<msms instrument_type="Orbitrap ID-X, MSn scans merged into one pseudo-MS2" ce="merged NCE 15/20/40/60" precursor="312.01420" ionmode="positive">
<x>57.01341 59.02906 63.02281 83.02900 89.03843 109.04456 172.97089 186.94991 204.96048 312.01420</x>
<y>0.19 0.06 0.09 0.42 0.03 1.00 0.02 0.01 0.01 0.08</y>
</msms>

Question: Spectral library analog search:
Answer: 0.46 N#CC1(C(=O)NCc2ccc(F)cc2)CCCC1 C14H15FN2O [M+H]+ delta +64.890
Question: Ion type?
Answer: [M+H]+
Question: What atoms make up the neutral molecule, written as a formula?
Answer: C12H11BrFN3O
Question: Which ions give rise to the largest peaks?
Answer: 109.04456 C7H6F+, 89.03843 C7H5+
Question: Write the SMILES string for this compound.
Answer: c1cc(CNC(=O)c2nn(C)cc2Br)ccc1F
